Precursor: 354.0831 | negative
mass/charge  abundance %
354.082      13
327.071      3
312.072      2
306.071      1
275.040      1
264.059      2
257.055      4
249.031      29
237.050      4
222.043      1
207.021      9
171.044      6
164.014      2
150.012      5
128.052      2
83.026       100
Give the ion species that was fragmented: [M-H]-. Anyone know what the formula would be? C16H16ClF2N3O2. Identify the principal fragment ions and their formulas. 257.055 C13H12ClF2O-, 150.012 C8H5ClN-, 83.026 C3H3N2O-. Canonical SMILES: Cc1nc(C(NC(=O)C2CCC(F)(F)C2)c2ccc(Cl)cc2)no1. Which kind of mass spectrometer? Bruker timsTOF Pro 2. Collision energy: stepped 20/40/60 eV. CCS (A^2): 183.9.
